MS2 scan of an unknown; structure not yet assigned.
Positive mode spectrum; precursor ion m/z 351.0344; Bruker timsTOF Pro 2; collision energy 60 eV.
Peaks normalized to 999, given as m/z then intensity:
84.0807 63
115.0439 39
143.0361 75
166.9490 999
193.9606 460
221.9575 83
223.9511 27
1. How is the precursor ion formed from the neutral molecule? [M+H]+
2. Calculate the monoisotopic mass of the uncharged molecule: 350.0266
3. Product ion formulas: 221.9575 C9H5BrNO+, 193.9606 C8H5BrN+, 115.0439 C8H5N+, 84.0807 C5H10N+
4. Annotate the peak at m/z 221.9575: C9H5BrNO+
5. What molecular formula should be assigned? C15H15BrN2O3
6. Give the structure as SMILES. CC1(C(=O)O)CCN(C(=O)c2cc3ccc(Br)cc3[nH]2)C1
